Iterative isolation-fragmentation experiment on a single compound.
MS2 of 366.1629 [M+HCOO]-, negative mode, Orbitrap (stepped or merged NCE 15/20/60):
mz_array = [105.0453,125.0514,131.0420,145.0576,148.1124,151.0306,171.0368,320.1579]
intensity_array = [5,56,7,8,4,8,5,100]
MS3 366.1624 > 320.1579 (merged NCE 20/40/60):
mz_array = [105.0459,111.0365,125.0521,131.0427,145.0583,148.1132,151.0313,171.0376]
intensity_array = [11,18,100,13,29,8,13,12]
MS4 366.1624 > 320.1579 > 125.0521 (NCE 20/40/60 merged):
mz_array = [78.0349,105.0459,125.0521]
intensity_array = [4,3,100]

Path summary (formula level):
C18H22F2N3O3- -(CH2O2)-> C17H20F2N3O- -(C11H14FNO)-> C6H6FN2-
FORMULA	C17H21F2N3O
SMILES	CCC(C)c1ccc(NC(=O)Cn2nc(C(F)F)cc2C)cc1
NAME	N-(4-sec-butylphenyl)-2-[3-(difluoromethyl)-5-methyl-1H-pyrazol-1-yl]acetamide
